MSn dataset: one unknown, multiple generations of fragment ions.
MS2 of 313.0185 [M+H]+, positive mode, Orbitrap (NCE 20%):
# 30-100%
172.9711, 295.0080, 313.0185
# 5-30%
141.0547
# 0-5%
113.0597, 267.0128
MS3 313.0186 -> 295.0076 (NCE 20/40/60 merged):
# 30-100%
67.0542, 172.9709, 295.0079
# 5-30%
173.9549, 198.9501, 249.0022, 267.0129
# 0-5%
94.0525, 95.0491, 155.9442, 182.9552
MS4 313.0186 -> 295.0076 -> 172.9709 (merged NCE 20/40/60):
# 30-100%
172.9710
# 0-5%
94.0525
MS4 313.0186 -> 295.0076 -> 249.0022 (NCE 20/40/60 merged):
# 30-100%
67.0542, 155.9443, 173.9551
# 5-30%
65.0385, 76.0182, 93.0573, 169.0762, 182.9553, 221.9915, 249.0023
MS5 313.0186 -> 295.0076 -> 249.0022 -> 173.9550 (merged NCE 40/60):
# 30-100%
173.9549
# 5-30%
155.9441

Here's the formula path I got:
C12H14BrN2O3+ -(H2O)-> C12H12BrN2O2+ -(C7H6O2)-> C5H6BrN2+
C12H14BrN2O3+ -(H2O)-> C12H12BrN2O2+ -(CH2O2)-> C11H10BrN2+
formula	C12H13BrN2O3
smiles	N(C(=O)C1CCC(C(=O)O)C1)c1ccc(Br)cn1
